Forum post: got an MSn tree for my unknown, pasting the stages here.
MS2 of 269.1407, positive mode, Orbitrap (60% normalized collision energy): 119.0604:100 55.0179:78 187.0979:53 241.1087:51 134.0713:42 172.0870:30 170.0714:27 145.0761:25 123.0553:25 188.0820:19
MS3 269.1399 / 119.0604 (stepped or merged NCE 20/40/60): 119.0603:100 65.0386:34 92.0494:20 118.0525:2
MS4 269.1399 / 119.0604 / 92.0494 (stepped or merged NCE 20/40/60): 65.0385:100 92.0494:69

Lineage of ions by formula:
C15H17N4O+, minus C8H10N2O gives C7H7N2+, minus CHN gives C6H6N+
Ion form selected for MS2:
[M+H]+
Proposed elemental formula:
C15H16N4O
What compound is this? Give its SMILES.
c1ccc2c(c1)ncn2CCc1noc(C2CCC2)n1
